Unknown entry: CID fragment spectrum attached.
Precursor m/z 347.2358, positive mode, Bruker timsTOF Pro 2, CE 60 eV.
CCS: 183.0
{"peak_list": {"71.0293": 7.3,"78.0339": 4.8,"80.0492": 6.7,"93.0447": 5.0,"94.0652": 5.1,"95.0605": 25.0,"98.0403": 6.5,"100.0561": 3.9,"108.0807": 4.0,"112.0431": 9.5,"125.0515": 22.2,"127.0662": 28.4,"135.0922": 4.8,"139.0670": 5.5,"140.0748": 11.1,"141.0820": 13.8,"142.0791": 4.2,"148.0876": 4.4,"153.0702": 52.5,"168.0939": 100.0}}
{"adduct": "[M+H]+", "formula": "C18H27FN6", "smiles": "CCc1ncnc(N(C)CC2CCCN(C)C2c2cnn(C)c2)c1F"}
